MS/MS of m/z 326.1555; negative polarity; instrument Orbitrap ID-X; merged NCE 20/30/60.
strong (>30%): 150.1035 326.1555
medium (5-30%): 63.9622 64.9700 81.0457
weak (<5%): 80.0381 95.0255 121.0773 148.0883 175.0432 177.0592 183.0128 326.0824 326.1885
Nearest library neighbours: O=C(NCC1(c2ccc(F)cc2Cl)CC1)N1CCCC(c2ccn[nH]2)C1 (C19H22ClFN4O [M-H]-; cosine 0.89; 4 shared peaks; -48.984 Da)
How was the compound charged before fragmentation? [M-H]-
Neutral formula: C15H25N3O3S
Molecular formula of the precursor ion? C15H24N3O3S-
Determine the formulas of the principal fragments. 175.0432 C7H11O3S-, 150.1035 C8H12N3-, 81.0457 C4H5N2-, 64.9700 HO2S-, 63.9622 O2S-
Notes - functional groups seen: sulfonamide, piperidine, pyrazole
Elucidated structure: C1COCC(CCS(=O)(=O)N2CCCC(c3ccn[nH]3)C2)C1
